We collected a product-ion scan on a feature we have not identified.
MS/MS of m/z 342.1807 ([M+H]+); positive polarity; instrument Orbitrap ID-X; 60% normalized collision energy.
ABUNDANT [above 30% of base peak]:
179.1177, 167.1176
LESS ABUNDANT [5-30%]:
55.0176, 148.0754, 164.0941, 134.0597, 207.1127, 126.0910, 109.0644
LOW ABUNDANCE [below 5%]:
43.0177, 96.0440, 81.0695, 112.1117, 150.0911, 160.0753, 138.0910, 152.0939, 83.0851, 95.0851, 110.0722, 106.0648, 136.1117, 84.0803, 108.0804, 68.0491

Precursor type [M+H]+; M(neutral) = 342.1807 - 1.0073 = 341.1734 Da.
Mass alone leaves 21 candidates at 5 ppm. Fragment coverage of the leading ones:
C14H24ClN7O +1.0 ppm, 100%
C13H24N7O2P +1.5 ppm, 100%
C19H23N3O3 -1.5 ppm, 100%
Tie-break: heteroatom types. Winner C19H23N3O3 (-1.5 ppm, RDBE 10); runner-up C14H24ClN7O needs more element kinds.
Going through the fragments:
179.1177 C10H15N2O+, loss of C9H9NO2
167.1176 C9H15N2O+, loss of C10H9NO2
164.0941 C9H12N2O+, loss of C10H12NO2
148.0754 C9H10NO+, loss of C10H14N2O2
134.0597 C8H8NO+, loss of C11H16N2O2
Putative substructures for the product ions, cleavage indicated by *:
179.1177 *Cn1c(C)nc(C(C)(C)C)cc1=O
167.1176 *n1c(C)nc(C(C)(C)C)cc1=O
164.0941 *n1c(C)nc(C(C)(C)C)cc1=O
134.0597 *Nc1cccc(C(C)=O)c1
Solution: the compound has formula C19H23N3O3 and SMILES CC(=O)c1cccc(NC(=O)Cn2c(C)nc(C(C)(C)C)cc2=O)c1.
